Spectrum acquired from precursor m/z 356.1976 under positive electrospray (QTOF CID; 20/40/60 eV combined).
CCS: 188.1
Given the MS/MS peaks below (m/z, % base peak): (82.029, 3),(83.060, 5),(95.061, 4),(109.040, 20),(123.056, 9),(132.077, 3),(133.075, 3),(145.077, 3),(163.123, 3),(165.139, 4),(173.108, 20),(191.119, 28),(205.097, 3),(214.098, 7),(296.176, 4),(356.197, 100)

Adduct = [M+H]+
Formula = C20H25N3O3
Smiles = Cn1cc(C(=O)Nc2ccc(CCC(=O)O)cc2)c(C2CCCCC2)n1
